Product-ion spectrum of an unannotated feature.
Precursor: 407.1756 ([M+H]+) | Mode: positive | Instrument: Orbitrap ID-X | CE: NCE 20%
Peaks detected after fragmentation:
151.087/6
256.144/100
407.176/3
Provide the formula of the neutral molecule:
C19H26N4O4S
Enter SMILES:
CCCc1cc(C(=O)Nc2ccc(CS(=O)(=O)N3CCOCC3)cc2)n(C)n1
Give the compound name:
1-methyl-N-{4-[(4-morpholinylsulfonyl)methyl]phenyl}-3-propyl-1H-pyrazole-5-carboxamide
